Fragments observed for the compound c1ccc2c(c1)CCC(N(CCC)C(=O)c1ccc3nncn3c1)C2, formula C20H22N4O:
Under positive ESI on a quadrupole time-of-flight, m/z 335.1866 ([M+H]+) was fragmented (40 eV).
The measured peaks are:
# >30%
120.056,148.051,205.109
# 5-30%
96.056,118.041,131.086,146.036,163.062,188.144,335.187
# <5%
93.045,129.070,203.093
